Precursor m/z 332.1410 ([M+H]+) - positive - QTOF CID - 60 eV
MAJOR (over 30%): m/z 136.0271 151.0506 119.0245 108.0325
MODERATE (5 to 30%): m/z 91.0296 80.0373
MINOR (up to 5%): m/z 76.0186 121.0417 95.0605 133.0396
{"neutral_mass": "331.1332", "precursor_ion": "C17H19FN3O3+", "fragments": "151.0506 C7H7N2O2+, 136.0271 C6H4N2O2+, 119.0245 C6H3N2O+, 91.0296 C5H3N2+, 80.0373 C4H4N2+, 76.0186 C5H2N+", "formula": "C17H18FN3O3", "rdbe": "10", "groups": "methoxy, urea, benzene ring, pyridine, morpholine, aryl fluoride", "smiles": "COc1ccc(NC(=O)N2CCOC(c3ccc(F)cc3)C2)cn1"}
